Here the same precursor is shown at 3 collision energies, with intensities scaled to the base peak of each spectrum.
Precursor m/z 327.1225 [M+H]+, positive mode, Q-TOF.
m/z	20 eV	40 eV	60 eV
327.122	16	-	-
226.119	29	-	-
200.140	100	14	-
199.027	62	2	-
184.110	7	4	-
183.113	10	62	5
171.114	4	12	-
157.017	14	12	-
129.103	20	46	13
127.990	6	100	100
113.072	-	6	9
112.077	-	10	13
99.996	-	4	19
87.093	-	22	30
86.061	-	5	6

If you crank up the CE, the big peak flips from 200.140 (C9H18N3O2+) to 127.990 (C5H3ClNO+).
Question: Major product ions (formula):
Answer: 226.119 C10H16N3O3+, 200.140 C9H18N3O2+, 199.027 C8H8ClN2O2+, 183.113 C9H15N2O2+, 171.114 C8H15N2O2+, 157.017 C6H6ClN2O+, 129.103 C6H13N2O+, 127.990 C5H3ClNO+
Question: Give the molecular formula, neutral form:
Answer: C14H19ClN4O3
Question: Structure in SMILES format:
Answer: CC(=O)N1CCN(C(=O)CCNC(=O)c2cc(Cl)c[nH]2)CC1
